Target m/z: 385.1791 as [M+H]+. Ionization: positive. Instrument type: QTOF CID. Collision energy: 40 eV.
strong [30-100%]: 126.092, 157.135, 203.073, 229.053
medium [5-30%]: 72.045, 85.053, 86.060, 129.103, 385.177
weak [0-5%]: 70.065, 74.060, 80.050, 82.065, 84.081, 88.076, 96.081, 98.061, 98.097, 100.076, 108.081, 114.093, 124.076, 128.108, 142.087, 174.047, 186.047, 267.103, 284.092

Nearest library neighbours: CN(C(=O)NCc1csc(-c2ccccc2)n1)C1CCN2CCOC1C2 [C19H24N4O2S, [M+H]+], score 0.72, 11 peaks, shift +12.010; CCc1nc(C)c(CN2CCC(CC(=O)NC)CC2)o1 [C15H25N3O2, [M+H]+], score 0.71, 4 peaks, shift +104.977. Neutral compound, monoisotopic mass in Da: 384.1710. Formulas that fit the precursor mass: C16H30FO7P (+1.3 ppm), C19H21FN6O2 (+2.1 ppm), C21H27F3OS (-4.3 ppm), C27H22F2 (+7.5 ppm), C10H25ClN10O4 (-7.9 ppm); 86 CHNOPSFCl formulas within 10 ppm. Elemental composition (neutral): C19H21FN6O2. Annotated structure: CN(C(=O)Nc1ccn(-c2cccc(F)c2C#N)n1)C1CCN2CCOC1C2.
